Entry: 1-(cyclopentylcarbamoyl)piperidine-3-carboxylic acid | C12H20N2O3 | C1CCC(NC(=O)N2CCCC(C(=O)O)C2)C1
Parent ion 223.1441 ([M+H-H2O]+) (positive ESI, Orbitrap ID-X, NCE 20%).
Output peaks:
data <- data.frame(mass_to_charge = c(84.080, 112.075, 155.081, 223.144),
  rel = c(704, 392, 1000, 600))
